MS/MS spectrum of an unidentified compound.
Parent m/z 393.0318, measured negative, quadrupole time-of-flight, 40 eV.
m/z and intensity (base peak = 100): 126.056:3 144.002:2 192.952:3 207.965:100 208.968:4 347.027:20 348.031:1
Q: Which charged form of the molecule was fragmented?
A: [M+HCOO]-
Q: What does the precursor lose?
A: CH2O2 (formic acid from the adduct) to 347.027
Q: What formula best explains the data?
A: C13H14ClFN2O4S
Q: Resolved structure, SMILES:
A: O=C1NCC(O)CC12CN(S(=O)(=O)c1ccc(F)c(Cl)c1)C2
